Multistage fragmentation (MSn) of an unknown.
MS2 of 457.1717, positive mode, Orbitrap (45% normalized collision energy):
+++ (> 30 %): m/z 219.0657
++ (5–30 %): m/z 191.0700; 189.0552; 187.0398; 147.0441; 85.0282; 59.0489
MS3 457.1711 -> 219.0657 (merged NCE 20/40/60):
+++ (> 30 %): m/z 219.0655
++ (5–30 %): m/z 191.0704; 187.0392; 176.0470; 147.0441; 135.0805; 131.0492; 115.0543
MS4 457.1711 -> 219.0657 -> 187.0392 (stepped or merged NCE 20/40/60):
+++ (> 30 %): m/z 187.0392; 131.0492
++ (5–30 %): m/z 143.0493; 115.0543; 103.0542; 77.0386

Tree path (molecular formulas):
C21H29O11+ -(C9H18O7)-> C12H11O4+ -(CH4O)-> C11H7O3+
adduct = [M+H]+
formula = C21H28O11
smiles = COc1cc2oc(=O)ccc2cc1C(OC1OC(CO)C(O)C(O)C1O)C(O)C(C)(C)O
